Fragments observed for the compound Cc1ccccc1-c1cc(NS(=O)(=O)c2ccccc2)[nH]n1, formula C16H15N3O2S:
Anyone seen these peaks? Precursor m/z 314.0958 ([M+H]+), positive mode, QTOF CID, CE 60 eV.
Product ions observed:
S [above 30% of base peak]: m/z 130.0656
M [5-30%]: m/z 115.0547 117.0633 103.0547 91.0550 155.0610 77.0393 128.0528
CCS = 176.5
